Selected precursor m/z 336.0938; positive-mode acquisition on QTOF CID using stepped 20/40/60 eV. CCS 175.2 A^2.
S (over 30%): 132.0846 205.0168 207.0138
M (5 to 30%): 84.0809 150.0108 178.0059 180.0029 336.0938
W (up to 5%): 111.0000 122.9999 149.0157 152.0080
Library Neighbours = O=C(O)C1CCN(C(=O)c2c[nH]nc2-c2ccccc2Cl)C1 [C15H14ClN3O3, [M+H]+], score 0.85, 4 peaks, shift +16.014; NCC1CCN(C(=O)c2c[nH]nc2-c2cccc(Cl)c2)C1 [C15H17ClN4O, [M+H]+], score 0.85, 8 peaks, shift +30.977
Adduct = [M+H]+
Neutral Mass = 335.0859
Candidate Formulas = C8H20Cl2FN7S (+1.0 ppm), C16H18ClN3OS (+1.8 ppm), C18H16ClF2NO (-6.9 ppm); 80 CHNOPSFCl formulas within 10 ppm
Formula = C16H18ClN3OS
Fragments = 205.0168 C10H6ClN2O+, 132.0846 C6H14NS+, 111.0000 C6H4Cl+, 84.0809 C5H10N+
Groups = amide, thioether, benzene ring, pyrrolidine, pyrazole, aryl chloride
Smiles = CSCC1CCN(C(=O)c2c[nH]nc2-c2ccccc2Cl)C1
